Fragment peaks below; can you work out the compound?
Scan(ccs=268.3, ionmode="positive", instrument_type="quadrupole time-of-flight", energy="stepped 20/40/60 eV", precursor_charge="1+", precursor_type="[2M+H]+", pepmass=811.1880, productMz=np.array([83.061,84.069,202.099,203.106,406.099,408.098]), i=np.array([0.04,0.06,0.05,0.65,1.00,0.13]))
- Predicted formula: C19H20ClN3O3S
- Best-matching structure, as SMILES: Cc1cc(S(=O)(=O)Nc2c(C)n(C)n(-c3ccccc3)c2=O)c(C)cc1Cl
